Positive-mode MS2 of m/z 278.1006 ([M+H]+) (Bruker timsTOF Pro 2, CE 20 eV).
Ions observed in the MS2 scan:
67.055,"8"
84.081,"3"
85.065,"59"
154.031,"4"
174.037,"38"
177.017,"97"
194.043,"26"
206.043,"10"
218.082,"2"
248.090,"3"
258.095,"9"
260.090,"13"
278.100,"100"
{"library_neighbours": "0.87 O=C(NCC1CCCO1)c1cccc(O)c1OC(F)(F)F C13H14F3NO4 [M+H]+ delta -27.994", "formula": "C12H14F3NO3", "precursor_ion": "C12H15F3NO3+", "rdbe": "5", "groups": "amide, furan, trifluoromethyl", "name": "5-methyl-N-[(oxolan-2-yl)methyl]-2-(trifluoromethyl)furan-3-carboxamide", "smiles": "FC(F)(F)c1oc(C)cc1C(=O)NCC1CCCO1"}
